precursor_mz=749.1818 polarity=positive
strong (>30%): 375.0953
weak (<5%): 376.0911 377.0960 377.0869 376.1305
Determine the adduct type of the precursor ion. [2M+H]+
Give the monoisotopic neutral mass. 374.0871
Predicted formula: C17H18N4O2S2
Instrument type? Bruker timsTOF Pro 2
CE: 20 eV
Collision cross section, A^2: 241.5
